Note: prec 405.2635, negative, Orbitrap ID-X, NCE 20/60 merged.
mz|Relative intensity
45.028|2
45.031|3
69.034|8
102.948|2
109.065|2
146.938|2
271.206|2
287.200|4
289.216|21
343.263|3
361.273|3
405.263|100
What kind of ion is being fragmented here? [M-H]-. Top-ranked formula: C24H38O5. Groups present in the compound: carboxylic acid, ketone, alcohol, steroid-type tetracycle. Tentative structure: CC(CCC(=O)O)C1CCC2C3C(O)CC4CC(=O)CCC4(C)C3CC(O)C12C. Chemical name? 7 alpha,12alpha-Dihydroxy-3-ketocholanic acid. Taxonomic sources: Pimelobacter simplex.
